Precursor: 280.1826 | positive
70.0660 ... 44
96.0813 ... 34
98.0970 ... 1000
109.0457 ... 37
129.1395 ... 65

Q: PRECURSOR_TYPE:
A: [M+H]+
Q: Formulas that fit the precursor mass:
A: C12H23F2N3O2 (-1.8 ppm), C15H22FN3O (+2.3 ppm), C14H27ClFNO (-4.3 ppm), C18H21N3 (+6.4 ppm), C10H25N5O2S (+8.7 ppm); 10 CHNOPSFCl formulas within 10 ppm
Q: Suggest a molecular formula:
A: C15H22FN3O
Q: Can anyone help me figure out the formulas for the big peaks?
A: 129.1395 C7H17N2+; 109.0457 C7H6F+; 98.0970 C6H12N+; 96.0813 C6H10N+; 70.0660 C4H8N+
Q: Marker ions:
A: 109.0457 = fluorobenzyl
Q: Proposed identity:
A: 1-[(2-fluorophenyl)methyl]-3-methyl-3-(1-methylpiperidin-4-yl)urea
Q: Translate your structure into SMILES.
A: CN1CCC(N(C)C(=O)NCc2ccccc2F)CC1
Q: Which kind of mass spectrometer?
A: Bruker timsTOF Pro 2
Q: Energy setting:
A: 40 eV
Q: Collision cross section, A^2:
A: 165.3
